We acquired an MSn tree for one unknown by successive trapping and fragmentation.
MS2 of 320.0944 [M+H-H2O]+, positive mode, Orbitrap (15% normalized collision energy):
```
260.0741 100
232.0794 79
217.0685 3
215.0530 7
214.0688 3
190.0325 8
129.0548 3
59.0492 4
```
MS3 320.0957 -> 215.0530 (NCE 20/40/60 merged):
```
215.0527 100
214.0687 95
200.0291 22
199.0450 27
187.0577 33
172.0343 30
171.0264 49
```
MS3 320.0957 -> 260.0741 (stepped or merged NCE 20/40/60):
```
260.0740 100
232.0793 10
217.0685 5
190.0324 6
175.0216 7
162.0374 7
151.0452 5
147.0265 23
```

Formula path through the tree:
C16H18NO4S+ -(C2H4O2)-> C14H14NO2S+
1. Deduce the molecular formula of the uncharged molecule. C16H19NO5S
2. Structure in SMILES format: CC(=O)OC(C)(C)C(=O)NCC(O)(c1ccco1)c1cccs1
